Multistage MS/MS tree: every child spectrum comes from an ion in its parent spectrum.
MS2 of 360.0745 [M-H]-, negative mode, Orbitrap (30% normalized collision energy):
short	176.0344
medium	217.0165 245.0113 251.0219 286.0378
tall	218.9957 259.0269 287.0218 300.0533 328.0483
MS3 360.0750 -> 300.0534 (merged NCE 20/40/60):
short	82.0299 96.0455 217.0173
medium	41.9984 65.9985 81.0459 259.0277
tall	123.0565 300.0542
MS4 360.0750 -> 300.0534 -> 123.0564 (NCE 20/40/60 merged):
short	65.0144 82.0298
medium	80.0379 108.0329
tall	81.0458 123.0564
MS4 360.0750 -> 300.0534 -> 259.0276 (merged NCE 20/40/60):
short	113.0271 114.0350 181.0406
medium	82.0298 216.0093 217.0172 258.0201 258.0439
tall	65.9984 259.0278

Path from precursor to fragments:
C17H15ClN3O4- -(C2H4O2)-> C15H11ClN3O2- -(C9H4ClNO)-> C6H7N2O-
C17H15ClN3O4- -(C2H4O2)-> C15H11ClN3O2- -(C2H3N)-> C13H8ClN2O2-
{"formula": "C17H16ClN3O4", "smiles": "Cc1onc(C)c1CNc1c(C(=O)OC)c(=O)[nH]c2c(Cl)cccc12"}
